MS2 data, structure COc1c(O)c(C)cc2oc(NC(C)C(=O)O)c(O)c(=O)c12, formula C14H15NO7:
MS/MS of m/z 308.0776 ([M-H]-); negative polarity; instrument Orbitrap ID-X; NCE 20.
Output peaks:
+++ (>30%) | 114.0194; 193.0502; 308.0765
++ (5-30%) | 178.0271; 249.0641
